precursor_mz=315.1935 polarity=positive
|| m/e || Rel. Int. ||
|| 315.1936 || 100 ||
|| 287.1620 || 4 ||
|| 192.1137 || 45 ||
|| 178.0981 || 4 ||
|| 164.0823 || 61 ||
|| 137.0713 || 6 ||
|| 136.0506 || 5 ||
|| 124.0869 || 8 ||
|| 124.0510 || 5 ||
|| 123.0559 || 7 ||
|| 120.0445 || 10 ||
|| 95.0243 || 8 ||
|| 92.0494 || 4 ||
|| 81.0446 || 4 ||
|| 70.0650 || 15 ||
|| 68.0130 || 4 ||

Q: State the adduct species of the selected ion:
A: [M+H]+
Q: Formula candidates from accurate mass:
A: C16H22N6O (+2.3 ppm), C15H27ClN4O (-3.6 ppm), C20H26O3 (-6.3 ppm), C15H26N2O5 (+6.5 ppm), C10H27ClN6O3 (+9.3 ppm); 24 CHNOPSFCl formulas within 10 ppm
Q: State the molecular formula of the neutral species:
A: C16H22N6O
Q: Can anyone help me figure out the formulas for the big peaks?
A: 192.1137 C10H14N3O+; 164.0823 C8H10N3O+; 137.0713 C7H9N2O+; 124.0869 C6H10N3+; 124.0510 C5H6N3O+; 123.0559 C6H7N2O+; 95.0243 C4H3N2O+; 70.0650 C4H8N+
Q: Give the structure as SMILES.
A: CCOc1cc(N2CCC(N(C)Cc3ncccn3)C2)ncn1
Q: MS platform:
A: Bruker timsTOF Pro 2
Q: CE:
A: 20/40/60 eV combined
Q: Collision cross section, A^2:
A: 174.5
